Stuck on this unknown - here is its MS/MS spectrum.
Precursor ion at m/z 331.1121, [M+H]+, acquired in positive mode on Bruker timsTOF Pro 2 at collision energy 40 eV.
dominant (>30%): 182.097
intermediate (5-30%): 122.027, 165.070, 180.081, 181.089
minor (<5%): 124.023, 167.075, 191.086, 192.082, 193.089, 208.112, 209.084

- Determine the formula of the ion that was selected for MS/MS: C17H19N2O3S+
- Molecular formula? C17H18N2O3S
- What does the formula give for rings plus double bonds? 10
- What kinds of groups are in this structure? amide, sulfonamide, benzene ring
- In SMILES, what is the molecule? CC(NS(C)(=O)=O)C(=O)Nc1ccc2c(c1)Cc1ccccc1-2
